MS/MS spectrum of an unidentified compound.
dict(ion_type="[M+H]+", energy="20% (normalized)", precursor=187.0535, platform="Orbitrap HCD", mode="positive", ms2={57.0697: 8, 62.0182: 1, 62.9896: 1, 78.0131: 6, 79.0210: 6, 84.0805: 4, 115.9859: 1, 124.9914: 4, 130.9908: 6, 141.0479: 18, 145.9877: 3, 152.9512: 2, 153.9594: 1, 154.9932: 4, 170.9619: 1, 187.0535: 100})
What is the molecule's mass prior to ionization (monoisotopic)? 186.0463. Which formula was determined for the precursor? C7H11N2O2S+. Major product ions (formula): 141.0479 C6H9N2S+, 130.9908 C3H3N2O2S+, 57.0697 C4H9+. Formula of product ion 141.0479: C6H9N2S+. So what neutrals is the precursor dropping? CH2O2 (formic acid (or H2O + CO)) to 141.0479; C4H8 (butene) to 130.9908. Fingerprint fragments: 57.0697 = butyl cation. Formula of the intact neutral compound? C7H10N2O2S. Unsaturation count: 4. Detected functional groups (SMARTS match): carboxylic acid. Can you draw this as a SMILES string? CC(C)(C)c1nnc(C(=O)O)s1. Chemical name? 5-tert-Butyl-1,3,4-thiadiazole-2-carboxylic acid.
